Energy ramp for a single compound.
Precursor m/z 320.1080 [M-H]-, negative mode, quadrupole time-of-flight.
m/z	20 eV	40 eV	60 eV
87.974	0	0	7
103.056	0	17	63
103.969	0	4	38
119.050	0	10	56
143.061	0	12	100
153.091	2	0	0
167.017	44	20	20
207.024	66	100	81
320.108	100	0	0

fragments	167.017 C8H7O2S-; 103.056 C8H7-
formula	C15H19N3O3S
smiles	C=Cc1ccc(S(=O)(=O)Nc2nnc(CCC(C)C)o2)cc1
